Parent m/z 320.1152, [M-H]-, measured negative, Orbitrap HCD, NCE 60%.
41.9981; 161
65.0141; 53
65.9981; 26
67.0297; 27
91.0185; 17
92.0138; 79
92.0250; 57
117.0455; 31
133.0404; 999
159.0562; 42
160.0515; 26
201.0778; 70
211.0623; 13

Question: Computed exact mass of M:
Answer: 321.1226
Question: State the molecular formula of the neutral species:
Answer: C17H15N5O2
Question: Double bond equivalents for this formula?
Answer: 13
Question: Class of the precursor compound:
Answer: Benzoic acids and derivatives
Question: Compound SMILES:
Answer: NC(=O)c1ccccc1Nc1ccnc(Nc2cccc(O)c2)n1
